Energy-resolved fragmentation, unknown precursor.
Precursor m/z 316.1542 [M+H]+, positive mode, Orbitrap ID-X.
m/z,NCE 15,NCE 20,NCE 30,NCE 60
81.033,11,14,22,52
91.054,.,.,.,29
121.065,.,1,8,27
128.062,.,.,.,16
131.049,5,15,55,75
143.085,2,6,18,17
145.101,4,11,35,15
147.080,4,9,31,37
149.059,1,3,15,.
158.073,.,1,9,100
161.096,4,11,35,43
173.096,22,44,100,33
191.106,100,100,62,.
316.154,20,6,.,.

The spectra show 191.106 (C12H15O2+) as the strongest signal at low energy, with 158.073 (C11H10O+) taking its place at high energy.
Fragments: 191.106 C12H15O2+, 173.096 C12H13O+, 161.096 C11H13O+, 158.073 C11H10O+, 149.059 C9H9O2+, 147.080 C10H11O+, 145.101 C11H13+, 143.085 C11H11+
Formula: C18H21NO4
Smiles: COc1ccccc1C1(C(=O)NCc2ccco2)CCOCC1
